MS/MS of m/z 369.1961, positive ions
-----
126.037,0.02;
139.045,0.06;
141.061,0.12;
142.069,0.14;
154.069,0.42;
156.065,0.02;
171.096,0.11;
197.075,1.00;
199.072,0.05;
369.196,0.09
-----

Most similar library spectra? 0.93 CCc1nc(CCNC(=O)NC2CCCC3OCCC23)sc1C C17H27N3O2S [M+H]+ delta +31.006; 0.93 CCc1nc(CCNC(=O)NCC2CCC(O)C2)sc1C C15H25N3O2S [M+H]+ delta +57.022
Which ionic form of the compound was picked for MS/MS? [M+H]+
Formula: C17H28N4O3S
Fragment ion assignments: 197.075 C9H13N2OS+, 154.069 C8H12NS+, 142.069 C7H12NS+
SMILES: c1(CCNC(=O)NC2CCN(C(=O)OCC)CC2)nc(CC)c(C)s1
MS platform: Bruker timsTOF Pro 2
Energy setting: stepped 20/40/60 eV
Collision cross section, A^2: 197.7
